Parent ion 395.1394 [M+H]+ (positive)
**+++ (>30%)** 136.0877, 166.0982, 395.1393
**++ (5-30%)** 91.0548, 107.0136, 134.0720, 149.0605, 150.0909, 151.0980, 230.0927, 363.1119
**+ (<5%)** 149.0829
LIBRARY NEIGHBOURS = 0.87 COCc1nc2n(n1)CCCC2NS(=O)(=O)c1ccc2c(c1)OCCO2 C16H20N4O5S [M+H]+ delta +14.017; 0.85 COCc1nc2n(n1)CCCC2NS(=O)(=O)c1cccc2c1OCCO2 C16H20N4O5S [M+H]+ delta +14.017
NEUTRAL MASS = 394.1311
FORMULA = C17H22N4O5S
SMILES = COCc1nc2n(n1)CCCC2NS(=O)(=O)c1ccc2c(c1)OCCCO2
INSTRUMENT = Bruker timsTOF Pro 2
COLLISION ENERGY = stepped 20/40/60 eV
CCS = 194.4
